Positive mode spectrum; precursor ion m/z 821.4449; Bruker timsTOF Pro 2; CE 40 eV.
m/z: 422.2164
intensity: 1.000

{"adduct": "[2M+Na]+", "formula": "C21H29N5O3", "fragments": "422.2164 C21H29N5NaO3+", "name": "N-(butan-2-yl)-3-{[4-(3-phenyl-1,2,4-oxadiazol-5-yl)piperidine-1-carbonyl]amino}propanamide", "smiles": "CCC(C)NC(=O)CCNC(=O)N1CCC(c2nc(-c3ccccc3)no2)CC1"}
